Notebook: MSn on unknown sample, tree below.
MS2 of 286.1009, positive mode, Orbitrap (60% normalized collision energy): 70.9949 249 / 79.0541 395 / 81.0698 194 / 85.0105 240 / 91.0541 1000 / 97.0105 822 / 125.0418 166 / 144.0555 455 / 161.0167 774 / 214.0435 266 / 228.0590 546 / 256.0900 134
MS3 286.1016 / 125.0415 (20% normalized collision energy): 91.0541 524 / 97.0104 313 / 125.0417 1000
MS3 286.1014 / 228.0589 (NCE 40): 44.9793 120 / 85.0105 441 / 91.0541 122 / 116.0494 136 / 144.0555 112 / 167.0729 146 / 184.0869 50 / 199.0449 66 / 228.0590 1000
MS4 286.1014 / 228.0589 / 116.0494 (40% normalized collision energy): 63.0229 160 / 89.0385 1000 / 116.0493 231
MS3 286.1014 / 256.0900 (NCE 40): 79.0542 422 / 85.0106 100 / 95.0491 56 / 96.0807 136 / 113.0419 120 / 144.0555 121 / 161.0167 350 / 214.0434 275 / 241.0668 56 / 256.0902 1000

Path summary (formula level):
C15H16N3OS+, minus C3H6O gives C12H10N3S+
C15H16N3OS+, minus CH2O gives C14H14N3S+
PRECURSOR_TYPE: [M+H]+. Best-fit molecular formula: C15H15N3OS. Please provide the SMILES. c1ccc2c(-c3nc(C4CCOCC4)cs3)n[nH]c2c1.
